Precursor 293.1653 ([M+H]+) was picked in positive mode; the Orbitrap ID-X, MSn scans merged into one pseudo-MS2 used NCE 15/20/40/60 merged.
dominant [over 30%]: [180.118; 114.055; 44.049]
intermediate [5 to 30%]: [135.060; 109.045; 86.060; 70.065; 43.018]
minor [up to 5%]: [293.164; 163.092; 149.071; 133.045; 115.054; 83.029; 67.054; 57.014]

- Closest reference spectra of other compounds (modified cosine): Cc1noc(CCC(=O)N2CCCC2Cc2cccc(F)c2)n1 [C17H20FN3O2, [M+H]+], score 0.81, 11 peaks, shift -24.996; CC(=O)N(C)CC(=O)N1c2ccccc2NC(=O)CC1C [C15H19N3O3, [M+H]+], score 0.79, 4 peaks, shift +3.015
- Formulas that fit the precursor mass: C16H21FN2O2 (-2.3 ppm), C11H24N4O3S (+3.8 ppm), C17H25O2P (-4.1 ppm), C9H21FN8S (-4.7 ppm); 9 CHNOPSFCl formulas within 5 ppm
- Formula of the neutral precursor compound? C16H21FN2O2
- Proposed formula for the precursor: C16H22FN2O2+
- Fragment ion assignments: 180.118 C11H15FN+, 114.055 C5H8NO2+, 44.049 C2H6N+
- Which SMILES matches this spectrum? CC(=O)N(C)CC(=O)N1CCCC1Cc1cccc(F)c1
